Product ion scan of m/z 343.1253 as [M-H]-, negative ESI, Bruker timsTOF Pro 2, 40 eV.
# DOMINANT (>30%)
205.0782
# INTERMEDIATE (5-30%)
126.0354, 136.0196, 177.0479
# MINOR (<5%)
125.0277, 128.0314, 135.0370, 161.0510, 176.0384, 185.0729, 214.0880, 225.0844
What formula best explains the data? C19H18F2N2O2
Deduced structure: O=C(Nc1ccc(F)cc1F)C1CCCN1C(=O)Cc1ccccc1
